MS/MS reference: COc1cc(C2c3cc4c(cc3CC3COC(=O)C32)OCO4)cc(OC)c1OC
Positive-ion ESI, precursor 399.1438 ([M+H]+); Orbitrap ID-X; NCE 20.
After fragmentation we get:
231.065:100 187.075:25 157.065:7 173.060:4 185.060:2 129.070:2 213.055:2
